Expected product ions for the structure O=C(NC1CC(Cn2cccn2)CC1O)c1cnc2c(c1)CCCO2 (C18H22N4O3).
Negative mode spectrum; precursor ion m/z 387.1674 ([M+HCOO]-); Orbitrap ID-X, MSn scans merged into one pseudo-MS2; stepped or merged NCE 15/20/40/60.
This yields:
341.1619 100
44.9977 27
67.0297 26
41.9981 8
177.0668 3
339.1464 3
